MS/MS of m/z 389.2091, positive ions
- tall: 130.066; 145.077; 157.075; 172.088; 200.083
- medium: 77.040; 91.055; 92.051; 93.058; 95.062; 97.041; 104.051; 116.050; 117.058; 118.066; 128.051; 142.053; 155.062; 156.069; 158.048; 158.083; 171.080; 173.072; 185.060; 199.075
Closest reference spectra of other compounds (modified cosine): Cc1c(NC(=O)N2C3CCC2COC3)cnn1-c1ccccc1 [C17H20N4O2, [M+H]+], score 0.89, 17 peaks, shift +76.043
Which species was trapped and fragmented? [M+H]+
Uncharged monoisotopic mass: 388.2012
Best-fit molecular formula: C22H24N6O
Identify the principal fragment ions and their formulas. 200.083 C11H10N3O+, 172.088 C10H10N3+, 157.075 C10H9N2+, 145.077 C9H9N2+, 130.066 C9H8N+
From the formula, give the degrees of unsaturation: 14
Please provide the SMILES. Cc1c(NC(=O)N2C3C=C(c4ccnn4C)CC2CC3)cnn1-c1ccccc1
What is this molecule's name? N-(5-methyl-1-phenyl-1H-pyrazol-4-yl)-3-(1-methyl-1H-pyrazol-5-yl)-8-azabicyclo[3.2.1]oct-2-ene-8-carboxamide
Instrument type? Bruker timsTOF Pro 2
Energy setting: 60 eV
CCS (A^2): 205.0
